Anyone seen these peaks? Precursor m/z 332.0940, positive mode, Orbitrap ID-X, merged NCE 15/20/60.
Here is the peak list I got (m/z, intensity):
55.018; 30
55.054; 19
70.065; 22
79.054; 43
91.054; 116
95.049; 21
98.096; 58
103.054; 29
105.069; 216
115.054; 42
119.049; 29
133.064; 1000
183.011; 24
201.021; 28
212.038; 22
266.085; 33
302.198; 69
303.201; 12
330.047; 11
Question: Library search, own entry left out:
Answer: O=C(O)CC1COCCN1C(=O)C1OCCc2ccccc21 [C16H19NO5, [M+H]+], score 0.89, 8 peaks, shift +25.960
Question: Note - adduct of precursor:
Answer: [M+H]+
Question: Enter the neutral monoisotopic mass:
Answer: 331.0878
Question: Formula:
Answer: C17H17NO4S
Question: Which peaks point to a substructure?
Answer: 91.054 = benzyl/tropylium
Question: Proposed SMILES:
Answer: O=C(CC1OCCc2ccccc21)NS(=O)(=O)c1ccccc1
